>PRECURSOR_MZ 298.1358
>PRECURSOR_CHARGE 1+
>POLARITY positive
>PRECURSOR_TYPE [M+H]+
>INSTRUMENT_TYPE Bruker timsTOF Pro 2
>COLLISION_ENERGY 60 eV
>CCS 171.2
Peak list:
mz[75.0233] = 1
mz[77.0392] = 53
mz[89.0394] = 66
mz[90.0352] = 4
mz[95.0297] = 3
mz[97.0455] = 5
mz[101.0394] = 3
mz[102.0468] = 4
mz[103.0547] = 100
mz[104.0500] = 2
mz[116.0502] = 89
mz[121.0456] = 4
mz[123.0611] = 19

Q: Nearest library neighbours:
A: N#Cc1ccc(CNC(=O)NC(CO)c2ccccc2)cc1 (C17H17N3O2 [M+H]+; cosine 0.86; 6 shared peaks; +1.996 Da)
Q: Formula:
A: C17H16FN3O
Q: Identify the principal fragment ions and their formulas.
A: 123.0611 C8H8F+; 121.0456 C8H6F+; 103.0547 C8H7+; 97.0455 C6H6F+
Q: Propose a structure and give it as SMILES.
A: N#Cc1ccc(CNC(=O)NCCc2cccc(F)c2)cc1
